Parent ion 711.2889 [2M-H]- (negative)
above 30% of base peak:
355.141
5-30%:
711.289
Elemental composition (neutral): C18H20N4O4. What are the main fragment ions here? 355.141 C18H19N4O4-. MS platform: Bruker timsTOF Pro 2. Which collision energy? 20 eV. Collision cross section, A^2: 246.1.
